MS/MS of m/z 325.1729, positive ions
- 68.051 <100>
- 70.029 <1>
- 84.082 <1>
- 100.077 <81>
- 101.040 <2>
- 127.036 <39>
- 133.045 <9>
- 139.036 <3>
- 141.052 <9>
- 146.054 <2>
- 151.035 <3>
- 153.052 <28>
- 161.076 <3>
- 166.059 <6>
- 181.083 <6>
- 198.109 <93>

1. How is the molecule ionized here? [M+H]+
2. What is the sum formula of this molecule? C17H22F2N2O2
3. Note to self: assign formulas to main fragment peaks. 198.109 C11H14F2N+, 100.077 C5H10NO+, 68.051 C4H6N+
4. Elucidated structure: COC1CNC(C(=O)N2CCC(c3ccc(F)c(F)c3)CC2)C1
5. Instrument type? Bruker timsTOF Pro 2
6. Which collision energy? 60 eV
7. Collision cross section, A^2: 178.3
